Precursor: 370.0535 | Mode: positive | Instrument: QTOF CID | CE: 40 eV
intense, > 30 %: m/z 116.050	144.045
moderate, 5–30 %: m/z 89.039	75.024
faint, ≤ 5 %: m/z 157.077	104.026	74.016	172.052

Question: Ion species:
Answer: [M+H]+
Question: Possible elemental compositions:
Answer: C17H12ClN5OS (+3.0 ppm), C13H16N5O2PS2 (-5.6 ppm), C8H18Cl2FN5O4S (+5.9 ppm), C18H7N7OS (+8.0 ppm); 152 CHNOPSFCl formulas within 10 ppm
Question: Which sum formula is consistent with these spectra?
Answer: C17H12ClN5OS
Question: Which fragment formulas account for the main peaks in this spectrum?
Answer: 116.050 C8H6N+, 89.039 C7H5+, 75.024 C6H3+
Question: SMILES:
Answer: CN(C(=O)c1cccc(-n2ccnn2)c1)c1nc2ccc(Cl)cc2s1
